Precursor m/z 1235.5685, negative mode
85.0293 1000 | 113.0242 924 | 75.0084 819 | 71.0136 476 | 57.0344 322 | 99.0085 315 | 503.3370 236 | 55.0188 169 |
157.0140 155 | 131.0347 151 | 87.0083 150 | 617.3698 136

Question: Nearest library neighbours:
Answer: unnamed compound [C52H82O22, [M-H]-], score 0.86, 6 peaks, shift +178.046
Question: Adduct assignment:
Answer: [M-H]-
Question: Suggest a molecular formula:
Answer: C58H92O28
Question: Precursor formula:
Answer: C58H91O28-
Question: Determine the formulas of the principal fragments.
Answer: 157.0140 C6H5O5-, 113.0242 C5H5O3-, 99.0085 C4H3O3-, 85.0293 C4H5O2-, 75.0084 C2H3O3-, 71.0136 C3H3O2-, 57.0344 C3H5O-, 55.0188 C3H3O-
Question: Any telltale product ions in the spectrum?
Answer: 113.0242 = hexuronic-acid or hexose ring fragment
Question: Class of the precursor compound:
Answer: Terpene glycosides
Question: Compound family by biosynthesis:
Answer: Terpenoids > Triterpenoids > Oleanane triterpenoids
Question: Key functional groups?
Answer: carboxylic acid; ester; alcohol; glycoside
Question: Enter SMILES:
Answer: C1(C(=O)O)OC(OC2C(O)CC3(C)C(C(O)CC4(C)C3CC=C3C5CC(C)(C)CCC5(C(=O)OC5OCC(O)C(O)C5OC5OC(C)C(OC6OCC(O)C(OC7OC(C)C(O)C(O)C7O)C6O)C(O)C5O)CCC34C)C2(C)CO)C(O)C(O)C1O
Question: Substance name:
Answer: Butyroside C
Question: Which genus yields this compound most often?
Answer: Mimusops
Question: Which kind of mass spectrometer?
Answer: Orbitrap ID-X, MSn scans merged into one pseudo-MS2
Question: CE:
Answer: merged NCE 20/40/45/60
